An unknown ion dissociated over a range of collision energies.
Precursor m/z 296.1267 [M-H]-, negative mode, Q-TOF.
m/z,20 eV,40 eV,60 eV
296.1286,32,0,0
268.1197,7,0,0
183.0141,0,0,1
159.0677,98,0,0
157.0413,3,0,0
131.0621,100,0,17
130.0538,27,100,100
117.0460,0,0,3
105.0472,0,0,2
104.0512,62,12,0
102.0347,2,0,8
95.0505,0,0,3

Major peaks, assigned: 159.0677 C8H7N4-, 104.0512 C7H6N-. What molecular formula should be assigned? C14H15N7O. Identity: N-(1,3-dimethyl-1H-pyrazol-5-yl)-2-[4-(1H-1,2,3,4-tetrazol-1-yl)phenyl]acetamide. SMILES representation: Cc1cc(NC(=O)Cc2ccc(-n3cnnn3)cc2)n(C)n1.
